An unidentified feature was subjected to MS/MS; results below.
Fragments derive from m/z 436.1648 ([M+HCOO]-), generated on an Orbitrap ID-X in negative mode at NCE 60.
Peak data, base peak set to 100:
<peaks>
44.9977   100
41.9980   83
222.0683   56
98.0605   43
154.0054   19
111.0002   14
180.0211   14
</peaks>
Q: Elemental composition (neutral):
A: C20H26ClN3O3
Q: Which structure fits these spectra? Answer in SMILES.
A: C1(NC(=O)C2CCCN(C(=O)c3ccc(Cl)cc3)C2)CC(=O)N(C(C)C)C1
